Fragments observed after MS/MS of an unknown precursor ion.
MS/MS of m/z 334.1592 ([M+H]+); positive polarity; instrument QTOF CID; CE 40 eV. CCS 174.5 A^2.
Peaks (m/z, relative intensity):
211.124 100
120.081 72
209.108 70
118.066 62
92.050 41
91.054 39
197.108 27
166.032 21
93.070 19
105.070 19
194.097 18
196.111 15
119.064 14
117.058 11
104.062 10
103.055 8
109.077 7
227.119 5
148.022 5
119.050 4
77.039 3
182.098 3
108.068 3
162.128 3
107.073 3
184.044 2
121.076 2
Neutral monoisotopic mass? 333.1511. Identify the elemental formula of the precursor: C17H24N3O2S+. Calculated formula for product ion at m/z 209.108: C14H13N2+. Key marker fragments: 91.054 = benzyl/tropylium. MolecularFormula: C17H23N3O2S. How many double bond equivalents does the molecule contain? 8. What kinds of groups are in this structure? aniline nitrogen; sulfonamide; benzene ring; pyridine. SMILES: Cc1cccc(NCc2ccccc2CS(=O)(=O)NC(C)C)n1. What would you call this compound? 1-(2-{[(6-methylpyridin-2-yl)amino]methyl}phenyl)-N-(propan-2-yl)methanesulfonamide.
